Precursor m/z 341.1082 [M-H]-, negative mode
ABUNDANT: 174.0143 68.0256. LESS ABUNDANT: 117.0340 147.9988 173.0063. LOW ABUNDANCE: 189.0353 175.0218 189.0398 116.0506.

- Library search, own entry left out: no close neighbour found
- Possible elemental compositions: C17H18N4O2S (+1.3 ppm), C10H20F5N2O3P (+6.7 ppm), C13H20F2O8 (+8.3 ppm); 77 CHNOPSFCl formulas within 10 ppm
- Which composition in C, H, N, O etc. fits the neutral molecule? C17H18N4O2S
- Which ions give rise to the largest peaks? 173.0063 C10H5OS-; 68.0256 C2H2N3-
- Groups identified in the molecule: amide, methoxy, benzene ring, thiophene
- Which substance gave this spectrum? N-{[4-(4-methoxyphenyl)thiophen-2-yl]methyl}-2-(1H-1,2,4-triazol-1-yl)propanamide
- Propose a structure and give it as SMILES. COc1ccc(-c2csc(CNC(=O)C(C)n3cncn3)c2)cc1
- Instrument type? Bruker timsTOF Pro 2
- CE: 60 eV
- CCS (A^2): 190.1
